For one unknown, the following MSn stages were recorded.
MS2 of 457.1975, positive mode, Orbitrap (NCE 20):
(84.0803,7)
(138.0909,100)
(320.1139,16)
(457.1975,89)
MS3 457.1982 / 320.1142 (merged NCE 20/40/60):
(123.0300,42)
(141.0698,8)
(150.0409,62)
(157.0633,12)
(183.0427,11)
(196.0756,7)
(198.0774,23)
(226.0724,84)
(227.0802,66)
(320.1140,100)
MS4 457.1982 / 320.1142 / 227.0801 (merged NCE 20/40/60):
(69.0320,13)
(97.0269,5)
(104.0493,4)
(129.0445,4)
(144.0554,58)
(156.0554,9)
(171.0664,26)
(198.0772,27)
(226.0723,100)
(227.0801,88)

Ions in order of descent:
C25H25N6O3+, minus C8H11NO gives C17H14N5O2+, minus C6H5O gives C11H9N5O+
ADDUCT: [M+H]+
FORMULA: C25H24N6O3
SMILES: C=CC(=O)N1CCCC(n2c(=O)n(-c3ccc(Oc4ccccc4)cc3)c3c(N)ncnc32)C1
